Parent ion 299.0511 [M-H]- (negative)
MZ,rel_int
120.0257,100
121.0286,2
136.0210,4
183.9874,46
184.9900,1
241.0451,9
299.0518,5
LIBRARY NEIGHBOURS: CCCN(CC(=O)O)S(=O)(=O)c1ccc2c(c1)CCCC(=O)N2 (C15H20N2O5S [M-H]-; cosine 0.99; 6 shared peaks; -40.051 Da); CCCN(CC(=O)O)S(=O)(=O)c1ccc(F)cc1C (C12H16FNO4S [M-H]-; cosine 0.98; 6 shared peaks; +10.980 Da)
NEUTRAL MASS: 300.0580
FORMULA: C12H13FN2O4S
SMILES: CCCN(CC(=O)O)S(=O)(=O)c1ccc(F)cc1C#N
INSTRUMENT: Bruker timsTOF Pro 2
COLLISION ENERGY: stepped 20/40/60 eV
CCS: 162.3
